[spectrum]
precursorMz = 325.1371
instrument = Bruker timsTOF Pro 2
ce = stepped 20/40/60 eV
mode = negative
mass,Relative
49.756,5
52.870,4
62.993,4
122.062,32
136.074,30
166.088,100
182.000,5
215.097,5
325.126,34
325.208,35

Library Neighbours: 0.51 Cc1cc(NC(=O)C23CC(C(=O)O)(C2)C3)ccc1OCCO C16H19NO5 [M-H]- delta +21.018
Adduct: [M-H]-
Formula: C16H20F2N2O3
Fragments: 215.097 C13H12FN2-
Smiles: Cc1cc(C2(C(=O)NC3CC4C(C3)C4(F)F)CCOCC2)on1
